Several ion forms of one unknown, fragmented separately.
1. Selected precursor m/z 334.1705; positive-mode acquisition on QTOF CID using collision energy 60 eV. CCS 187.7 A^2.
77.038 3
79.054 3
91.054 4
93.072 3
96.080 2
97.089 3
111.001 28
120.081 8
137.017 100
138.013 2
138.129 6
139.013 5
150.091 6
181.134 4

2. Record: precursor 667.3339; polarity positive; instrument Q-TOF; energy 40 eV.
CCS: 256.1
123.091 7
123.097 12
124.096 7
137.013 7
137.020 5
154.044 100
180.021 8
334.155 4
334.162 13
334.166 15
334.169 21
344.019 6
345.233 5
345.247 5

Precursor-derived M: 333.1632 from 334.1705 as [M+H]+; 333.1633 from 667.3339 as [2M+H]+.
FORMULA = C16H23N5OS
FRAGMENTS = from the [2M+H]+ precursor, 334.169 C16H24N5OS+, 180.021 C7H6N3OS+, 154.044 C6H8N3S+, 123.091 C7H11N2+
SMILES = CN1C2CCCC1CC(NC(=O)NCc1cn3ccsc3n1)C2
NAME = 3-({imidazo[2,1-b][1,3]thiazol-6-yl}methyl)-1-{9-methyl-9-azabicyclo[3.3.1]nonan-3-yl}urea
